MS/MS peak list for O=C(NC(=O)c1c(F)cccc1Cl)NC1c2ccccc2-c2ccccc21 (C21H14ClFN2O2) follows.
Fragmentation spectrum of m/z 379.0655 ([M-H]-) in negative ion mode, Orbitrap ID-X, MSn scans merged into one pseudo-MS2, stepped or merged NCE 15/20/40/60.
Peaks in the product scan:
mz & RelativeIntensity & annotation \\
41.998 & 93.2 & CNO- \\
44.998 & 31.6 &  \\
118.966 & 51.9 &  \\
178.066 & 100.0 & C13H8N- \\
180.081 & 26.8 & C13H10N- \\
206.060 & 96.8 & C14H8NO- \\
316.052 & 62.1 &  \\
359.057 & 76.8 & C21H12ClN2O2- \\
379.064 & 54.2 & C21H13ClFN2O2- \\
